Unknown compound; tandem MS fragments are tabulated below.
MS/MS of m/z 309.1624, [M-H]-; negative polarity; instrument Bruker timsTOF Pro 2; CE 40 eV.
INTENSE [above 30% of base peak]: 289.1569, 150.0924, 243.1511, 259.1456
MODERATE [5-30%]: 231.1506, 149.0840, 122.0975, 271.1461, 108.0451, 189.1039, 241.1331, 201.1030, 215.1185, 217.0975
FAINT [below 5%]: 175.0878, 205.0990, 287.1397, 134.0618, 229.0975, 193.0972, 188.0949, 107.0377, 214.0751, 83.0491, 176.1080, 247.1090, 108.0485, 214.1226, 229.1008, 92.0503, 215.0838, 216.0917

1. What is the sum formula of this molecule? C16H23FN2O3
2. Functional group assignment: amide, alcohol, pyridine, piperidine
3. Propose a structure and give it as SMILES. C1CCC(F)(CO)CN1C(=O)c1cc(O)nc(CC(C)C)c1
